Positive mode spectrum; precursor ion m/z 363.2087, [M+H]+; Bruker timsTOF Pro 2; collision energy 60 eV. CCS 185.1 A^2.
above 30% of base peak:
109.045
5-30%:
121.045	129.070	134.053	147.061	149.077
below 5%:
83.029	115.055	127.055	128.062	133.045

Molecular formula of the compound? C20H27FN2O3
Give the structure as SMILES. COCCC(=O)N1CCC(NC(=O)C2(Cc3ccc(F)cc3)CC2)CC1
